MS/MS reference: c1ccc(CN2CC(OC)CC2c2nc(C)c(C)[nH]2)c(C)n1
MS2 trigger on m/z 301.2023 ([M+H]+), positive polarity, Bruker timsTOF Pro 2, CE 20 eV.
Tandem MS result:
mz,intensity,formula
205.134,100,C12H17N2O+
301.203,43,C17H25N4O+
97.077,21,C5H9N2+
173.109,8,C11H13N2+
106.066,6,C7H8N+
269.177,4,C16H21N4+
194.130,3,C10H16N3O+
167.119,2,C9H15N2O+
